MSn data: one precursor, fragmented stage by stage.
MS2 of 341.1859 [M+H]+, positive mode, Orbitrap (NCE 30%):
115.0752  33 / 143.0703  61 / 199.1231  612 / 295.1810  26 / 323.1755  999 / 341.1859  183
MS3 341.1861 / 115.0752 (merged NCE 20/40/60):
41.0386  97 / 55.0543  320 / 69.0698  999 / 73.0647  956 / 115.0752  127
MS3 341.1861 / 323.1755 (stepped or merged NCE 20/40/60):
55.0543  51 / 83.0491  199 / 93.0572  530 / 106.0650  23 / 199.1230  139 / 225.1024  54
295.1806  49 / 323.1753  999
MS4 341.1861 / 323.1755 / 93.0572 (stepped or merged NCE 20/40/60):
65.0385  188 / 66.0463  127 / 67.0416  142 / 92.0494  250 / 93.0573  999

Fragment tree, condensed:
C20H25N2O3+, minus C14H14N2O gives C6H11O2+
C20H25N2O3+, minus H2O gives C20H23N2O2+, minus C14H16NO2 gives C6H7N+
Q: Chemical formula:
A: C20H24N2O3
Q: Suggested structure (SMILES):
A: CC(C)(CC(=O)O)CC(=O)Nc1cccc(CCc2ccncc2)c1
